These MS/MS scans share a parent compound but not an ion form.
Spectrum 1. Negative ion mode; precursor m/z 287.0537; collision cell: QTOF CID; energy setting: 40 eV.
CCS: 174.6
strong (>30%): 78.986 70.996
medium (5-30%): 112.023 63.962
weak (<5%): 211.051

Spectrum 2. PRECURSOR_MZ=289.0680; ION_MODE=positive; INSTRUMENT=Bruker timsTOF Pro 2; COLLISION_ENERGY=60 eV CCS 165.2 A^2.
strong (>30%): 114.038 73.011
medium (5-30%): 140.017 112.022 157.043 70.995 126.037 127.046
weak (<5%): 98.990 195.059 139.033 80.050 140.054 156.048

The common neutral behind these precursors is 288.0610 from 287.0537 as [M-H]-; 288.0607 from 289.0680 as [M+H]+.
1. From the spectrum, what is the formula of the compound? C11H16N2O3S2
2. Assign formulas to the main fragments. from the [M+H]+ precursor, 157.043 C6H9N2OS+, 140.017 C6H6NOS+, 114.038 C5H8NS+, 112.022 C5H6NS+, 73.011 C3H5S+
3. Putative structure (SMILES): Cc1nc(C)c(C(=O)NC2(C)CCS(=O)(=O)C2)s1
